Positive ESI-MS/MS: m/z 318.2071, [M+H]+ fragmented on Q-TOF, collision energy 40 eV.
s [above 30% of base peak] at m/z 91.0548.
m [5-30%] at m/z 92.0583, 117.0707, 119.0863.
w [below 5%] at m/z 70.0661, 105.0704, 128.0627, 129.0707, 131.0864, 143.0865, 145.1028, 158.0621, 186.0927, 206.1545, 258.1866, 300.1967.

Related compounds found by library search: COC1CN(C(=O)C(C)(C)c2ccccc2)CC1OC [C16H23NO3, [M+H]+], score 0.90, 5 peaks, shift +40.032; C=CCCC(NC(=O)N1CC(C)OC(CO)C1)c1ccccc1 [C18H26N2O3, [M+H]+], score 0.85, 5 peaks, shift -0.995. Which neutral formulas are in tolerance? C16H28FNO4 (-1.3 ppm), C19H27NO3 (+2.3 ppm), C9H25F2N7O3 (+3.6 ppm); 12 CHNOPSFCl formulas within 10 ppm. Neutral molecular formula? C19H27NO3. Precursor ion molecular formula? C19H28NO3+. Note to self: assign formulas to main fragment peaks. 206.1545 C13H20NO+, 143.0865 C11H11+, 129.0707 C10H9+, 119.0863 C9H11+, 117.0707 C9H9+, 91.0548 C7H7+. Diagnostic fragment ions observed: 91.0548 = benzyl/tropylium, 70.0661 = pyrrolinium (proline/pyrrolidine immonium). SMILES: O=C(CC1(CO)CC1)N1CCC(OCCCc2ccccc2)C1. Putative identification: 2-[1-(hydroxymethyl)cyclopropyl]-1-[3-(3-phenylpropoxy)pyrrolidin-1-yl]ethan-1-one.
